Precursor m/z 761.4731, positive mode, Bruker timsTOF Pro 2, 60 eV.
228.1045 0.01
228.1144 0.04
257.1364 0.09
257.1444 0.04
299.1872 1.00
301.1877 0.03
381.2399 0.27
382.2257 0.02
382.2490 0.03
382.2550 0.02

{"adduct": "[2M+H]+", "formula": "C21H28N6O", "smiles": "Cc1cc(C(=O)NCC(C)Cn2ccnc2C)c2nc3n(c2n1)CCCCC3"}
